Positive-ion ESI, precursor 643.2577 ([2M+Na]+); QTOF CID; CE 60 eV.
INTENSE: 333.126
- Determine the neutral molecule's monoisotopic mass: 310.1351
- What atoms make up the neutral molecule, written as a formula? C15H22N2O3S
